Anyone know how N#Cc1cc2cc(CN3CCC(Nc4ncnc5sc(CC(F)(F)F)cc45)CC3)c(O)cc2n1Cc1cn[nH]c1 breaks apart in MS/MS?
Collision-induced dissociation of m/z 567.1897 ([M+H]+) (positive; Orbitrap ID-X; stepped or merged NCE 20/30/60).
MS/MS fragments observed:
mz = np.array([55.0543, 56.0496, 81.0448, 84.0808, 143.0606, 171.0555, 234.0312, 251.0932, 317.1047])
intensity = np.array([3, 6, 8, 22, 3, 100, 20, 35, 79])
ion = ["C4H7+", "C3H6N+", "C4H5N2+", "C5H10N+", "C9H7N2+", "C10H7N2O+", "C8H7F3N3S+", "C14H11N4O+", "C13H16F3N4S+"]
